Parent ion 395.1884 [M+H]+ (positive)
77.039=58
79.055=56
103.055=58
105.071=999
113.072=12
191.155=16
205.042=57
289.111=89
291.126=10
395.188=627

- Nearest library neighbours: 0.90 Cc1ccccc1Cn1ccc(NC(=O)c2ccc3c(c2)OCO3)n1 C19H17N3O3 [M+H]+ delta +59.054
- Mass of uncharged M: 394.1805
- What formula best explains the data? C22H23FN4O2
- Annotated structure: Cc1ccccc1CN1CCN(C(=O)c2nn(-c3ccc(F)cc3)cc2O)CC1
- MS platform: Bruker timsTOF Pro 2
- Collision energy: stepped 20/40/60 eV
- Collision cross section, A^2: 203.1
